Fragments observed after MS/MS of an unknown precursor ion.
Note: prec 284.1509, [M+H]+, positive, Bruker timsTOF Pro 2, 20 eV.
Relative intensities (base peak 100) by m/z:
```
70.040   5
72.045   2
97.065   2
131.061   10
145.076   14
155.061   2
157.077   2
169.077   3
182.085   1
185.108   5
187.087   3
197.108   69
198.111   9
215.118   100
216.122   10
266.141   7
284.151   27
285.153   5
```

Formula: C15H17N5O
Smiles: N#Cc1ccc(N2CCCC(O)(Cn3ccnn3)C2)cc1
